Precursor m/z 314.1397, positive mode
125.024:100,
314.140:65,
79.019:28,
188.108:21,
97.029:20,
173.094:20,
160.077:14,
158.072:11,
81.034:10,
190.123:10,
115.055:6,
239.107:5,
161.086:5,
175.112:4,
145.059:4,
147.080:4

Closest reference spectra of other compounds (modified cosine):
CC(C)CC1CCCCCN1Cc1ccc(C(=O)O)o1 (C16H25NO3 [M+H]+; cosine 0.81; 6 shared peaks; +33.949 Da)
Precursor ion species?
[M+H]+
Possible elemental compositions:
C9H21FN5O4P (+2.9 ppm), C18H19NO4 (+3.2 ppm), C8H18ClF2N9 (-5.6 ppm), C12H20N5O3P (+6.5 ppm), C9H18F3N7S (+8.9 ppm); 36 CHNOPSFCl formulas within 10 ppm
What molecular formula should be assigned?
C18H19NO4
Assign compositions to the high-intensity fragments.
188.108 C12H14NO+; 160.077 C10H10NO+; 125.024 C6H5O3+; 97.029 C5H5O2+; 79.019 C5H3O+
SMILES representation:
COc1ccc2c(c1)C1(CC1)CN(Cc1ccc(C(=O)O)o1)C2
MS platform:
Bruker timsTOF Pro 2
Which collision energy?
20/40/60 eV combined
Collision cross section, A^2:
176.6
